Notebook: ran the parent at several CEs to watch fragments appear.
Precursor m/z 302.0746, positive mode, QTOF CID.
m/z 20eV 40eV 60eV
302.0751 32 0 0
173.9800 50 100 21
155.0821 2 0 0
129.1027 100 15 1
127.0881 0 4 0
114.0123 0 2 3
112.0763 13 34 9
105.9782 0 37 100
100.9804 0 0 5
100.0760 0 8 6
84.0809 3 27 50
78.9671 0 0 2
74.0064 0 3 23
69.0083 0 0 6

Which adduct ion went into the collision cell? [M+H]+
Which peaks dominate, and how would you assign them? 173.9800 C4H4N3OS2+, 129.1027 C6H13N2O+, 112.0763 C6H10NO+, 84.0809 C5H10N+
Elemental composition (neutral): C10H15N5O2S2
Deduced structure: CSc1nsc(NC(=O)N2CCCC(C(N)=O)C2)n1
